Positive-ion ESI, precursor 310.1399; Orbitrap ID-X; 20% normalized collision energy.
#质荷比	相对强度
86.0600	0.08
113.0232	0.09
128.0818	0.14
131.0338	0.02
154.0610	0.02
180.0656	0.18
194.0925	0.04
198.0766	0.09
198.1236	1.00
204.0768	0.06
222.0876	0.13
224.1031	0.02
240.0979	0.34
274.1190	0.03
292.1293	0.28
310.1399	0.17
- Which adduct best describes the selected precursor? [M+H]+
- Formula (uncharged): C14H19N3O5
- Assign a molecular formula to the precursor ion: C14H20N3O5+
- MS2 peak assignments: 292.1293 C14H18N3O4+; 240.0979 C10H14N3O4+; 222.0876 C10H12N3O3+; 198.1236 C9H16N3O2+; 198.0766 C9H12NO4+; 180.0656 C9H10NO3+; 128.0818 C5H10N3O+; 113.0232 C5H5O3+
- Neutral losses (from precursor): H2O (water) to 292.1293
- Which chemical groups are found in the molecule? carboxylic acid, amide, morpholine
- What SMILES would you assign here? CC(C)c1nc(C2CN(C(=O)C3(C(=O)O)CC3)CCO2)no1
